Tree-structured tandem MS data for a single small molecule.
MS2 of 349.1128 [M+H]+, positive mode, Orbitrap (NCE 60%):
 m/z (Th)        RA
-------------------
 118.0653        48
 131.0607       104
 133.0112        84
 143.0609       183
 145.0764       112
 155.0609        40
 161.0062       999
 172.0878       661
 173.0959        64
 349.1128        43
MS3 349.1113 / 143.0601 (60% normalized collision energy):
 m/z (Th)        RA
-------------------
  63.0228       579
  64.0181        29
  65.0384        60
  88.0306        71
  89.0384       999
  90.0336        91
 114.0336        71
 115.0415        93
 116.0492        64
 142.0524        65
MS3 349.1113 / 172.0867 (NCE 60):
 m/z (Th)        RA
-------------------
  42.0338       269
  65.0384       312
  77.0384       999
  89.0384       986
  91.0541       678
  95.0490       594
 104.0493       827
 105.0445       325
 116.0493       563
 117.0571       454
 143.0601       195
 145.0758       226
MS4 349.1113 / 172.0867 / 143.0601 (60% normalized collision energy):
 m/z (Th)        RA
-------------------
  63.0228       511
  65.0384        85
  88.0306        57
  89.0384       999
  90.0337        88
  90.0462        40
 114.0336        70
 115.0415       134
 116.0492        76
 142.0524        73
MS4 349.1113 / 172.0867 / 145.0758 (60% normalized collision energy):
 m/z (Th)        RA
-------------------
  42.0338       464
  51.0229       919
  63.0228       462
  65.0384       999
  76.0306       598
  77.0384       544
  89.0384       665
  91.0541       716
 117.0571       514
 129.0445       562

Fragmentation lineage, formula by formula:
C19H17N4OS+, minus C10H10N2OS gives C9H7N2+
C19H17N4OS+, minus C9H7NOS gives C10H10N3+, minus CH3N gives C9H7N2+
C19H17N4OS+, minus C9H7NOS gives C10H10N3+, minus CHN gives C9H9N2+
- Best-fit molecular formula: C19H16N4OS
- Propose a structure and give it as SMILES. Cn1cc(-c2ccc(CNC(=O)c3cc4ccccc4s3)cn2)cn1
